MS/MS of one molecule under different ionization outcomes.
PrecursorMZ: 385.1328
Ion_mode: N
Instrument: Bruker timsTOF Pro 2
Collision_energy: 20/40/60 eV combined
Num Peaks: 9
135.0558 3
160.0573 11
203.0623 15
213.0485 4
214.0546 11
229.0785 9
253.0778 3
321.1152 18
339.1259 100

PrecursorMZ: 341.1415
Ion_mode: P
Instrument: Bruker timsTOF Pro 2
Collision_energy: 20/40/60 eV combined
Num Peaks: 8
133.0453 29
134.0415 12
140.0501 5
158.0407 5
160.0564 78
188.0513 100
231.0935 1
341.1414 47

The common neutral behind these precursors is 340.1346 from 385.1328 as [M+HCOO]-; 340.1342 from 341.1415 as [M+H]+.
{"formula": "C18H17FN4O2", "fragments": "from the [M+HCOO]- precursor, 339.1259 C18H16FN4O2-, 321.1152 C18H14FN4O-, 229.0785 C13H10FN2O-, 203.0623 C11H8FN2O-, 160.0573 C10H7FN-", "smiles": "c1cnn(C2C(O)CC2NC(=O)c2cc3ccc(F)cc3nc2C)c1", "name": "7-fluoro-N-[(1S,2R,3R)-3-hydroxy-2-(1H-pyrazol-1-yl)cyclobutyl]-2-methylquinoline-3-carboxamide"}
